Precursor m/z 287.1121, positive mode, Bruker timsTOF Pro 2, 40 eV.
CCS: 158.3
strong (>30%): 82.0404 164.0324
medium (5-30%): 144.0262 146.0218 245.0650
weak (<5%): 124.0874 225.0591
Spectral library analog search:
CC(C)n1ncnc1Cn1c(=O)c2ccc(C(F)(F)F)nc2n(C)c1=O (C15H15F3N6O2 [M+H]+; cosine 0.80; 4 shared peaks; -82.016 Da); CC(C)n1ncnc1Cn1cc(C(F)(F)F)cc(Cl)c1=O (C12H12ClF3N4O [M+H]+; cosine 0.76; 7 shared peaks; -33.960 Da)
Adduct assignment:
[M+H]+
Which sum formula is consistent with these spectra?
C12H13F3N4O
Output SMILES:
c1(Cn2cc(C(F)(F)F)ccc2=O)ncnn1C(C)C
Identified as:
1-{[1-(propan-2-yl)-1H-1,2,4-triazol-5-yl]methyl}-5-(trifluoromethyl)-1,2-dihydropyridin-2-one
